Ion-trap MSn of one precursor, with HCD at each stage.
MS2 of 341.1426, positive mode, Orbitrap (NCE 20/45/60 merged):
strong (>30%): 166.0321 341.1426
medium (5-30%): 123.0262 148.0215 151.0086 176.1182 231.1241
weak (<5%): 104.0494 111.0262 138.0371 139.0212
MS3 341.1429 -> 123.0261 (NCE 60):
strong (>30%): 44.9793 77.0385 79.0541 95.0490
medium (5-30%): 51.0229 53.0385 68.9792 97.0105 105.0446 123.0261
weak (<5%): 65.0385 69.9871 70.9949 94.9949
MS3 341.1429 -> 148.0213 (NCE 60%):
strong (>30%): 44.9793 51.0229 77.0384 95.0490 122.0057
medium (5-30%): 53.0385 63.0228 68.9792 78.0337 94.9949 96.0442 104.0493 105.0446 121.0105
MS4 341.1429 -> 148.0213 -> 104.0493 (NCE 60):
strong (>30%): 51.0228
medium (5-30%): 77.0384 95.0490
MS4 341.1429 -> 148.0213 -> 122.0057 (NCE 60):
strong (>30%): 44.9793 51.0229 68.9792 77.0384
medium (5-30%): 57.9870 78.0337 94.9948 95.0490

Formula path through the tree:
C18H21N4OS+ -(C11H14N4O)-> C7H7S+
C18H21N4OS+ -(C10H15N3O)-> C8H6NS+ -(CS)-> C7H6N+
C18H21N4OS+ -(C10H15N3O)-> C8H6NS+ -(C2H2)-> C6H4NS+
Adduct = [M+H]+
Formula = C18H20N4OS
Smiles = CC(C)(C)c1cn2nc(C(=O)N3CCc4sccc4C3)ccc2n1
